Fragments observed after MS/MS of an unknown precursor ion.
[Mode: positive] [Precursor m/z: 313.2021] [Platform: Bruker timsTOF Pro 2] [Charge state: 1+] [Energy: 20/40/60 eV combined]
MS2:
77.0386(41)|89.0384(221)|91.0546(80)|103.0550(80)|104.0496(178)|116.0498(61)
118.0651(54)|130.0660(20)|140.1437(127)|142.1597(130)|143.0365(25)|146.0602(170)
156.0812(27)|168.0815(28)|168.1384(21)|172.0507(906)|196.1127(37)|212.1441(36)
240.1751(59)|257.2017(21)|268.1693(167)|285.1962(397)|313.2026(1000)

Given [M+H]+, one obtains M = 313.2021 - 1.0073 = 312.1948 Da.
Considering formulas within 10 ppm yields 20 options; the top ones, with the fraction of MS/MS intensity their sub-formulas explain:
C18H24N4O -0.6 ppm, 100%
C10H26ClFN8 -1.5 ppm, 67%
C15H25FN4O2 -4.3 ppm, 42%
C11H21FN10 +4.3 ppm, 57%
C18H24N4O explains the most fragment signal, so it is taken as the formula (-0.6 ppm, 9 rings plus double bonds).
Can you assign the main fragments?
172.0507 C9H6N3O+, loss of C9H19N
142.1597 C9H20N+, loss of C9H5N3O
140.1437 C9H18N+, loss of C9H7N3O
104.0496 C7H6N+, loss of C11H19N3O
77.0386 C6H5+, loss of C12H20N4O; phenyl
Candidate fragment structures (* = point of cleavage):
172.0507 *C(=O)c1nn[nH]c1-c1ccccc1
142.1597 *N1CCCC(CC(C)C)C1
140.1437 *N1CCCC(CC(C)C)C1
77.0386 *c1ccccc1
Identity: 3-(2-methylpropyl)-1-(5-phenyl-1H-1,2,3-triazole-4-carbonyl)piperidine, C18H24N4O, structure CC(C)CC1CCCN(C(=O)c2nn[nH]c2-c2ccccc2)C1.
